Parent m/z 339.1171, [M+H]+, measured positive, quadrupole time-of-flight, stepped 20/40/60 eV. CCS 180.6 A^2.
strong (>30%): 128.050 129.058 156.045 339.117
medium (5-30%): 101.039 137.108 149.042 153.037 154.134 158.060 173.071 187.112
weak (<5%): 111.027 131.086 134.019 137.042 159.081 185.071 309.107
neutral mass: 338.1089
precursor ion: C19H19N2O2S+
fragments: 173.071 C10H9N2O+, 158.060 C10H8NO+, 156.045 C10H6NO+, 153.037 C8H9OS+, 149.042 C9H9S+, 129.058 C9H7N+, 128.050 C9H6N+
formula: C19H18N2O2S
rdbe: 12
groups: amide, benzene ring, pyridine, thiophene
smiles: CC1(CNC(=O)c2cnc3ccccc3c2)OCCc2sccc21
name: N-({4-methyl-4H,6H,7H-thieno[3,2-c]pyran-4-yl}methyl)quinoline-3-carboxamide
